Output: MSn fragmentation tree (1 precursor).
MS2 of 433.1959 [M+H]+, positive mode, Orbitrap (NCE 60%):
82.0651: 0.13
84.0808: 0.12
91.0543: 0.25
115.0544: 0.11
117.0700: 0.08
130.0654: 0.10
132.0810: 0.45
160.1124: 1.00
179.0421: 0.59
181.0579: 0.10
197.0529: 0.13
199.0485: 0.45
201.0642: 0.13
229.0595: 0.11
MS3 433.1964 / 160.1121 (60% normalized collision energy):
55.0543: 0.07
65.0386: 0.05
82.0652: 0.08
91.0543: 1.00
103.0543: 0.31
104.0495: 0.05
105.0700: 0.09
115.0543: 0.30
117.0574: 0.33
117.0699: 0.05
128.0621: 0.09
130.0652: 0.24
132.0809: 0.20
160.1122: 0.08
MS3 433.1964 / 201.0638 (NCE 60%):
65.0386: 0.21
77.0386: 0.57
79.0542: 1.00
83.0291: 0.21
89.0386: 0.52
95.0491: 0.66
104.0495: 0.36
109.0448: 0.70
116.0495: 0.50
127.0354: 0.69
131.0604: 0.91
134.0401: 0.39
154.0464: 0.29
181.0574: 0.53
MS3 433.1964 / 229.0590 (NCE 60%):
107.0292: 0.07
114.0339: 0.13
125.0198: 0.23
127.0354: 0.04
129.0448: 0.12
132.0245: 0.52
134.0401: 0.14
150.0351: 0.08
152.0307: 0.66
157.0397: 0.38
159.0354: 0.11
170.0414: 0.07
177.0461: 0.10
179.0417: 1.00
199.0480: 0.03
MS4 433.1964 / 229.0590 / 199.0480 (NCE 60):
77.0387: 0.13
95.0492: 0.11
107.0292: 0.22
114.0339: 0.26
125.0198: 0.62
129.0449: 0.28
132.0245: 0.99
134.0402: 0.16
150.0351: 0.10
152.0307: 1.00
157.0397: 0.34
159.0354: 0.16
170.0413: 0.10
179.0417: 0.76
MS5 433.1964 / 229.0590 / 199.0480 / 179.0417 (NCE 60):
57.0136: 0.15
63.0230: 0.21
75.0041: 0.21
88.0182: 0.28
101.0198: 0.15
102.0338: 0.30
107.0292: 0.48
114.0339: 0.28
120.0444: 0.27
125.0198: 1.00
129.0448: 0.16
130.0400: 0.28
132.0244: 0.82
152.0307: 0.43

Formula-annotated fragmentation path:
C21H24F3N6O+, minus C10H10F3N5O gives C11H14N+
Formula: C21H23F3N6O
Smiles: COc1ccc(-n2nnnc2C(F)(F)F)cc1CNC1CCCNC1c1ccccc1
Name: Vofopitant
